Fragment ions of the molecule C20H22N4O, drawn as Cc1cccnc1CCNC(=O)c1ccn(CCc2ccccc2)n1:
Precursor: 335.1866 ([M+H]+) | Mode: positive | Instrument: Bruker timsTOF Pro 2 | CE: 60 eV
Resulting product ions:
{"peak_list": [[131.050, 2], [120.081, 100, "C8H10N+"], [118.066, 3, "C8H8N+"], [105.070, 71, "C8H9+"], [103.055, 13, "C8H7+"], [95.024, 2, "C4H3N2O+"], [92.050, 34, "C6H6N+"], [79.055, 11, "C6H7+"], [77.039, 11, "C6H5+"]]}
Ion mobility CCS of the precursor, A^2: 186.5
